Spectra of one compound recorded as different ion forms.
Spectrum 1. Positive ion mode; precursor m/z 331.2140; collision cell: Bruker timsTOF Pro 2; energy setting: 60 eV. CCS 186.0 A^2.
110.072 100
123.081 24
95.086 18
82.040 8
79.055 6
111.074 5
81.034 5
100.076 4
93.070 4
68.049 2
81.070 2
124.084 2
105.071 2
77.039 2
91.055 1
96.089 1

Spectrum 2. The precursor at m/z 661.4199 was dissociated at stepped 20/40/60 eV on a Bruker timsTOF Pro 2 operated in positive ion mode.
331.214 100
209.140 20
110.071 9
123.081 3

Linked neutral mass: 330.2067 from 331.2140 as [M+H]+; 330.2063 from 661.4199 as [2M+H]+
Formula	C18H26N4O2
Fragments	from the [2M+H]+ precursor, 331.214 C18H27N4O2+, 209.140 C10H17N4O+, 123.081 C8H11O+, 110.071 C5H8N3+
Smiles	C1Cc2nnc(C3CC(OC)CN3C(=O)C=C3CCCCC3)n2C1
